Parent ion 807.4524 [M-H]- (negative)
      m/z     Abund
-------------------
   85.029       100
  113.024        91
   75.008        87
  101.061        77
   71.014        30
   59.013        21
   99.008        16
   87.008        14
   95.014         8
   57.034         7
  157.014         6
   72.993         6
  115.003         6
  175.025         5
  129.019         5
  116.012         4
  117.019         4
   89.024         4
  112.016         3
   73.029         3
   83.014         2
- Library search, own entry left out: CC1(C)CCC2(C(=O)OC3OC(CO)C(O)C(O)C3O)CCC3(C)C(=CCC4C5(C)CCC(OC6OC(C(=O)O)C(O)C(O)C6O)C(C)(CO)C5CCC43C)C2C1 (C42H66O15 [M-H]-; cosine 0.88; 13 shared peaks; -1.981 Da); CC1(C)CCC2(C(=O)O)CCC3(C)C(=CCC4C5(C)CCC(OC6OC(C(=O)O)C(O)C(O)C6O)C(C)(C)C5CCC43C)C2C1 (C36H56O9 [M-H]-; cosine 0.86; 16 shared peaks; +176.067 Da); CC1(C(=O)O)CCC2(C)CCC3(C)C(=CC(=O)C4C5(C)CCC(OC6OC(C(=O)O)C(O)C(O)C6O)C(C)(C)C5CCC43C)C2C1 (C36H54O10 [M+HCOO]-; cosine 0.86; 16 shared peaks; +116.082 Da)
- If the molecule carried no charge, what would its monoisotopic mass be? 808.4609
- Give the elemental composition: C43H68O14
- Write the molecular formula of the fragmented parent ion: C43H67O14-
- SMILES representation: CCC(C)C(=O)OC1C(O)C2(COC(C)=O)C(O)CC3(C)C(=CCC4C5(C)CCC(OC6OC(C(=O)O)C(O)C(O)C6O)C(C)(CO)C5CCC43C)C2CC1(C)C
- Exam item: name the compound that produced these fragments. Gymnemic acid II
- Family-level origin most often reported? Apocynaceae
- Instrument: Orbitrap ID-X
- Collision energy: 45% (normalized)
